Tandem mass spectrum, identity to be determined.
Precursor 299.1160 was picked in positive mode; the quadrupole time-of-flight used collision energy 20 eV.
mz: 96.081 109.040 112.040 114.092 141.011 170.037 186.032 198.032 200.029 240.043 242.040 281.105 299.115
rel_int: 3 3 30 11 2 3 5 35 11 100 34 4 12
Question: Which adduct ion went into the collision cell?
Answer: [M+H]+
Question: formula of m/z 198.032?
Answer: C9H9ClNO2+
Question: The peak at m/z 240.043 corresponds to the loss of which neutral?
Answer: C3H9N
Question: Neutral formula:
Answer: C14H19ClN2O3
Question: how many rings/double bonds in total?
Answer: 6
Question: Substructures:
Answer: amide, benzene ring, aryl chloride
Question: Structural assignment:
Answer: CCCNC(=O)CCNC(=O)COc1ccc(Cl)cc1
Question: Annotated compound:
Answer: 3-[2-(4-chlorophenoxy)acetamido]-N-propylpropanamide
